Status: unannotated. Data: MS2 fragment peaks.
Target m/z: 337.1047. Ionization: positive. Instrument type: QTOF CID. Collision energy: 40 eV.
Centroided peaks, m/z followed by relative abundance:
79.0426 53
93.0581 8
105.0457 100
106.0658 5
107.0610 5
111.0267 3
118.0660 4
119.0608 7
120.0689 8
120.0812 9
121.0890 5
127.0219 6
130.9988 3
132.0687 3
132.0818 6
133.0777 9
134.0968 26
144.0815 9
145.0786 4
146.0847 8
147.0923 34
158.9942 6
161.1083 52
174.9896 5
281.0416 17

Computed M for [M+H]+: 337.1047 - 1.0073 = 336.0974
formula_candidates=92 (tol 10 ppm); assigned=C16H20N2O2S2; error=+2.4 ppm; rdbe=8
The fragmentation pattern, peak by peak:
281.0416 C12H13N2O2S2+, loss of C4H8
161.1083 C10H13N2+, loss of C6H8O2S2
147.0923 C9H11N2+, loss of C7H10O2S2
146.0847 C9H10N2+, loss of C7H11O2S2
144.0815 C10H10N+, loss of C6H11NO2S2
134.0968 C9H12N+, loss of C7H9NO2S2
120.0812 C8H10N+, loss of C8H11NO2S2
105.0457 C6H5N2+, loss of C10H16O2S2
79.0426 C5H5N+, loss of C11H16NO2S2
Verdict: Cc1cc(C)c(S(=O)(=O)N2CC(C)(C)C2c2ccncc2)s1 (formula C16H20N2O2S2).
